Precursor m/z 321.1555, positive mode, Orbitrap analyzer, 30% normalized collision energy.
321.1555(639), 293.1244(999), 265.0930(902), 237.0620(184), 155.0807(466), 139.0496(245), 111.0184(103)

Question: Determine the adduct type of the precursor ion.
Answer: [M+H]+
Question: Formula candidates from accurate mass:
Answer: C15H20N4O4 (-0.7 ppm), C11H24F3N2O3P (+1.7 ppm), C10H20F4N4O3 (+3.3 ppm); 17 CHNOPSFCl formulas within 5 ppm
Question: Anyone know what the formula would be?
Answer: C15H20N4O4
Question: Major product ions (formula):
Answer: 293.1244 C13H17N4O4+; 265.0930 C11H13N4O4+; 155.0807 C7H11N2O2+
Question: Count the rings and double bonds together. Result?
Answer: 8
Question: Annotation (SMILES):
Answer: C(C)Oc1cc(OCC)nc(-n2ncc(C(=O)OCC)c2C)n1
